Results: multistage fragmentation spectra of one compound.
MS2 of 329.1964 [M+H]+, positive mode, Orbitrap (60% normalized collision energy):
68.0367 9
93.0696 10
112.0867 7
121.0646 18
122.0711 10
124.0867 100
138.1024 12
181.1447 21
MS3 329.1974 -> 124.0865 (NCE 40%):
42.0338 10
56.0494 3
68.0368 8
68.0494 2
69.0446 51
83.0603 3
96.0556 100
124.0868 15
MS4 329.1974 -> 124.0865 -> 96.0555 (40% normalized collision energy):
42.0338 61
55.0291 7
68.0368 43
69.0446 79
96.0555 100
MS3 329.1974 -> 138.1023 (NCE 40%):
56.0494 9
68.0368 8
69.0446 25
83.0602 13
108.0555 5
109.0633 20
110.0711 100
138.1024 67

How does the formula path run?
C18H25N4O2+ -(C12H15NO2)-> C6H10N3+ -(C2H4)-> C4H6N3+
C18H25N4O2+ -(C11H13NO2)-> C7H12N3+
Question: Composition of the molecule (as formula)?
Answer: C18H24N4O2
Question: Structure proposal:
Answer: CCn1ccnc1N1CCN(C(=O)C(C)Oc2ccccc2)CC1
